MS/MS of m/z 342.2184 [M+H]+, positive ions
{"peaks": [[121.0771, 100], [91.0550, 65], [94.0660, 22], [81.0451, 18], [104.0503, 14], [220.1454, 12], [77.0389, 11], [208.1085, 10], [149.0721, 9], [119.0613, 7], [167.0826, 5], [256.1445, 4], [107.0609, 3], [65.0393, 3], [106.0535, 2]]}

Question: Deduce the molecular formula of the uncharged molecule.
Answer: C20H27N3O2
Question: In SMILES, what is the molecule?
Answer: CC(C)C(CO)N(Cc1ccccc1)C(=O)C1CCn2cncc2C1
Question: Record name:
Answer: N-benzyl-N-(1-hydroxy-3-methylbutan-2-yl)-5H,6H,7H,8H-imidazo[1,5-a]pyridine-7-carboxamide
Question: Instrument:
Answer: Bruker timsTOF Pro 2
Question: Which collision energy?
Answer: 60 eV
Question: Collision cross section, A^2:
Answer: 184.4
